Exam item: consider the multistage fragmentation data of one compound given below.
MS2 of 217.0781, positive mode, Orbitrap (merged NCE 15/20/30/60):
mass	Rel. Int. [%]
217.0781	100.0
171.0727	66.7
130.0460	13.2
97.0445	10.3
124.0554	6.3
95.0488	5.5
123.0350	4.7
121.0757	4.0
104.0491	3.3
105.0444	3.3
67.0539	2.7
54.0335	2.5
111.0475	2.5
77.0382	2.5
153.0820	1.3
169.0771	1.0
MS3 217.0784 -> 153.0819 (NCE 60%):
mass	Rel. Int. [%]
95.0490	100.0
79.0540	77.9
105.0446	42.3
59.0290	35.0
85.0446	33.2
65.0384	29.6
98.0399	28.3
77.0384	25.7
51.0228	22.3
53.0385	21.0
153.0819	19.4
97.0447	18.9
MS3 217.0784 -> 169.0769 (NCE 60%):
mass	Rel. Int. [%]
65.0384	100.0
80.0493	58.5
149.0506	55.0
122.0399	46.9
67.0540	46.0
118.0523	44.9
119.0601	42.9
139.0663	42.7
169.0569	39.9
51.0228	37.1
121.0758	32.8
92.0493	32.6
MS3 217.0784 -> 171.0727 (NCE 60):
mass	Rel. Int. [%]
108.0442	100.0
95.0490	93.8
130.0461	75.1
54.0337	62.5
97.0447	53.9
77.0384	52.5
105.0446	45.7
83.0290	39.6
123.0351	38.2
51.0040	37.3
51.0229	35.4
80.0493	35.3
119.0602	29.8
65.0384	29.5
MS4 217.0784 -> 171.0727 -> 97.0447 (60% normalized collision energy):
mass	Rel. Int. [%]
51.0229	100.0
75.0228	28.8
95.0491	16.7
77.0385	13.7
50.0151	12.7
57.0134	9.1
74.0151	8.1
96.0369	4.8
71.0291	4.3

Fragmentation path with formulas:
C9H11F2N2O2+ -(CHFO2)-> C8H10FN2+
C9H11F2N2O2+ -(CHFO)-> C8H10FN2O+
C9H11F2N2O2+ -(CH2O2)-> C8H9F2N2+
Q: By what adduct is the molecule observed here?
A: [M+H]+
Q: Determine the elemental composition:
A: C9H10F2N2O2
Q: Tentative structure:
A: C1Cc2c(C(F)F)nn(CC(=O)O)c2C1
